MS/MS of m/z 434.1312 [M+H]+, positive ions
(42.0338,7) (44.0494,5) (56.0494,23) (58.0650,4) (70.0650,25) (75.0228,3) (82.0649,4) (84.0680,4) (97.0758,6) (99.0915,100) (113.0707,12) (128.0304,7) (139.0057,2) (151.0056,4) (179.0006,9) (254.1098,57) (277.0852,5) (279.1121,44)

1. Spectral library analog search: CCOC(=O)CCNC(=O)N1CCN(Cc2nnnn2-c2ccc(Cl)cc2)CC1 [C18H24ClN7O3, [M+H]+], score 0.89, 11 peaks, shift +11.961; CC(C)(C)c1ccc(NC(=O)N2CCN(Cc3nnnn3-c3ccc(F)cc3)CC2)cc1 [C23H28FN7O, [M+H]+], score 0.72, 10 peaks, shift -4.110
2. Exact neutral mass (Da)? 433.1229
3. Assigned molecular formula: C19H18ClF2N7O
4. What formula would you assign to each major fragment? 279.1121 C12H16ClN6+; 254.1098 C12H14F2N3O+; 99.0915 C5H11N2+; 70.0650 C4H8N+; 56.0494 C3H6N+
5. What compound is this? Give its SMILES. O=C(Nc1c(F)cccc1F)N1CCN(Cc2nnnn2-c2ccc(Cl)cc2)CC1
6. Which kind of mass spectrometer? Orbitrap ID-X, MSn scans merged into one pseudo-MS2
7. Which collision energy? NCE 15/20/30/40/60 merged
